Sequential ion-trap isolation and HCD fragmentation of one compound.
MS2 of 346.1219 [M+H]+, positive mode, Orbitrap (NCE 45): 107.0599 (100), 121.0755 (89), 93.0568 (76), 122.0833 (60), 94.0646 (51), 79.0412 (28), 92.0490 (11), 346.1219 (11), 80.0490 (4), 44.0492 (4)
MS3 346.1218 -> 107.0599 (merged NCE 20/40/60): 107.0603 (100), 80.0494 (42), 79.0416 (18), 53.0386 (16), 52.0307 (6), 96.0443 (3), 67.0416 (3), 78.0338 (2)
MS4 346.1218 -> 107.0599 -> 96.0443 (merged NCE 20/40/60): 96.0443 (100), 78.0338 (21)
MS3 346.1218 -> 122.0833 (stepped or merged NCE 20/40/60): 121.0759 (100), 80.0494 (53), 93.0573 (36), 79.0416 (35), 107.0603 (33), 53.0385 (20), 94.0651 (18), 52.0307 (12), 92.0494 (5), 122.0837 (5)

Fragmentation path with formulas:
C17H20N3O3S+ -(C11H13NO3S)-> C6H7N2+
C17H20N3O3S+ -(C10H10NO3S)-> C7H10N2+
Elemental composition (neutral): C17H19N3O3S
Predicted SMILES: c1(CN(C)S(=O)(=O)c2ccc3c(c2)CCCC(=O)N3)cccnc1
